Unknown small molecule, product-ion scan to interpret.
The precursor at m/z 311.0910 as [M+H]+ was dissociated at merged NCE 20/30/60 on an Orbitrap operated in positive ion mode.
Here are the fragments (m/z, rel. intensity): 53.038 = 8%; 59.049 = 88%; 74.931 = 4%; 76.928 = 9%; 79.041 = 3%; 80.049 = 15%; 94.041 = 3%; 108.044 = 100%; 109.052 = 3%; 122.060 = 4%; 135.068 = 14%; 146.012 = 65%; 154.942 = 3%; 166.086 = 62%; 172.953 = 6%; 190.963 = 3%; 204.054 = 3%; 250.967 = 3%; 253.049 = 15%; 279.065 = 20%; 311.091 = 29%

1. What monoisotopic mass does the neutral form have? 310.0833
2. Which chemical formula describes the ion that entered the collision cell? C13H16ClN4O3+
3. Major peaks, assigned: 279.065 C12H12ClN4O2+, 166.086 C9H12NO2+, 146.012 C4H5ClN3O+, 108.044 C6H6NO+, 59.049 C3H7O+
4. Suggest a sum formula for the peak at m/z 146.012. C4H5ClN3O+
5. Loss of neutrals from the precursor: CH4O (methanol) to 279.065
6. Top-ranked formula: C13H15ClN4O3
7. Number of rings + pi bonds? 8
8. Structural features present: methoxy, aniline nitrogen, pyridine, aryl chloride
9. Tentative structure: COCCOc1ccc(CNc2cn[nH]c(=O)c2Cl)cn1
